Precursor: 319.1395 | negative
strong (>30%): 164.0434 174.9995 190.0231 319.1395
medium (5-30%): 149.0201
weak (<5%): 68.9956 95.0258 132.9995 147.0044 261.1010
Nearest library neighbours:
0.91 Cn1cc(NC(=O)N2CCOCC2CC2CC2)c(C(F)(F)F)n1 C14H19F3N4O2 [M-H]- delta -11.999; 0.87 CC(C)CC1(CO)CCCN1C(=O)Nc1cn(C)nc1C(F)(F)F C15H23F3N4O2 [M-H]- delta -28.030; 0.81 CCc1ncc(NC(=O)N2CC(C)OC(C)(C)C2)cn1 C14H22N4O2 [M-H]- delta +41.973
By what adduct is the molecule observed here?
[M-H]-
Calculate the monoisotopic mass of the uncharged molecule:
320.1460
Candidate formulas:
C13H19F3N4O2 (+2.4 ppm), C15H28O3S2 (-3.8 ppm), C13H25ClN4OS (+9.4 ppm), C19H17FN4 (+9.5 ppm); 33 CHNOPSFCl formulas within 10 ppm
Formula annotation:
C13H19F3N4O2
What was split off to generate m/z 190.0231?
C7H15NO
Proposed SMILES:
Cn1cc(NC(=O)N(CC(C)(C)O)C2CC2)c(C(F)(F)F)n1
Instrument:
Bruker timsTOF Pro 2
Energy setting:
stepped 20/40/60 eV
Collision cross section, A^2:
171.2
